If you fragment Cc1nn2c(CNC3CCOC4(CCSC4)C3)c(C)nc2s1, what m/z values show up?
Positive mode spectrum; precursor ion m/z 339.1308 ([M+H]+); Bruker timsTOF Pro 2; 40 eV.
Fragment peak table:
<productMz>86.0065 113.0178 113.0426 154.0445 166.0444</productMz>
<h>5 22 4 98 100</h>
<assignment>"" "" "C6H9S+" "C6H8N3S+" "C7H8N3S+"</assignment>
Ion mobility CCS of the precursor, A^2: 172.9
